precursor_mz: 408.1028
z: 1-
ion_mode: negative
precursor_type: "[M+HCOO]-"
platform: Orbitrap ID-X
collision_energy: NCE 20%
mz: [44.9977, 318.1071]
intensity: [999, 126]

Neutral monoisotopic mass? 363.1053. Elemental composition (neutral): C17H18FN3O3S. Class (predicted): Quinoline carboxylic acids. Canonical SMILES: C1Cn2cc(C(=O)O)c(=O)c3cc(F)c(N4CCN(C)CC4)c(c32)S1. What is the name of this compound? Rufloxacin.
